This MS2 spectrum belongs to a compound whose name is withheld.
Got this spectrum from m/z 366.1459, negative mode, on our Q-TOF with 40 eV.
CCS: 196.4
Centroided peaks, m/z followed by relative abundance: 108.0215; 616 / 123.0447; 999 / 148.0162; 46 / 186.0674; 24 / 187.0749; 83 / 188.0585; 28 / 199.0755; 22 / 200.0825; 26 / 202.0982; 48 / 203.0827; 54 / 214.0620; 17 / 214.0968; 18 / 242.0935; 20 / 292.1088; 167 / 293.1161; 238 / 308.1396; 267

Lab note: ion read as [M-H]-, so M = 366.1459 + 1.0073 = 367.1532 Da.
Exam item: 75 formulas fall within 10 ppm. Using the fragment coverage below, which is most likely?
C20H21N3O4 -0.1 ppm, 100%
C13H21N9O2S -1.9 ppm, 100%
C14H22N7O3P +2.7 ppm, 100%
C13H18FN9O3 +4.1 ppm, 100%
Rather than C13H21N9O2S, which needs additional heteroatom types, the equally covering C20H21N3O4 is selected (-0.1 ppm, RDBE 12).
The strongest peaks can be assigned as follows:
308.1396 C18H18N3O2-, loss of C2H2O2
292.1088 C17H14N3O2-, loss of C3H6O2 (methyl acetate or propionic acid)
202.0982 C11H12N3O-, loss of C9H8O3
123.0447 C7H7O2-, loss of C13H13N3O2
Product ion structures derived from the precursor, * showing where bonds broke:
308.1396 *c1cccc(OCC(=O)Nc2cc(-c3cccc(*)c3)nn2C)c1
202.0982 *Nc1cc(-c2cccc(OC)c2)nn1C
123.0447 *Oc1cccc(OC)c1
Assigned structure COc1cccc(OCC(=O)Nc2cc(-c3cccc(OC)c3)nn2C)c1; molecular formula C20H21N3O4.
